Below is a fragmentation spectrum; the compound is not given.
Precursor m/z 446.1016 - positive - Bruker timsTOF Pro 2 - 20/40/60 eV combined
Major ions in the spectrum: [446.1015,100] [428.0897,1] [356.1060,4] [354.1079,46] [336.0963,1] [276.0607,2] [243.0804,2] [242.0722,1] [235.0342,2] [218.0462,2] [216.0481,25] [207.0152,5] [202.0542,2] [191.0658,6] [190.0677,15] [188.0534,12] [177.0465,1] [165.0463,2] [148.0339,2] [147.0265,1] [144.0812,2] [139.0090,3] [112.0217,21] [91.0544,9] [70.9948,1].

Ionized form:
[M+H]+
Empirical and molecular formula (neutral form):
C21H20FN3O3S2
List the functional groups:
amide, aniline nitrogen, sulfonamide, benzene ring, thiazole, aryl fluoride
Output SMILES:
Cc1nc(Cc2ccccc2)sc1C(=O)Nc1ccc(F)c(N2CCCS2(=O)=O)c1
